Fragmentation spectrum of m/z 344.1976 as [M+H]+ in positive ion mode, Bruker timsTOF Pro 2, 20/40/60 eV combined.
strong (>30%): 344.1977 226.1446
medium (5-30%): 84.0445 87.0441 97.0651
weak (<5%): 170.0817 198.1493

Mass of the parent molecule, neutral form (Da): 343.1896. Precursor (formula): C19H26N3O3+. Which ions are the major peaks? 226.1446 C12H20NO3+; 170.0817 C8H12NO3+; 97.0651 C6H9O+; 87.0441 C4H7O2+; 84.0445 C4H6NO+. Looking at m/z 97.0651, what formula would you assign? C6H9O+. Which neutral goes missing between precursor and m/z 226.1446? C7H6N2. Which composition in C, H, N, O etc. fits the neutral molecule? C19H25N3O3. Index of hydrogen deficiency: 9. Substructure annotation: amide, benzene ring, morpholine, imidazole. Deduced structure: CC1CN(C(=O)CCn2cnc3ccccc32)CC2(CCOCC2)O1.
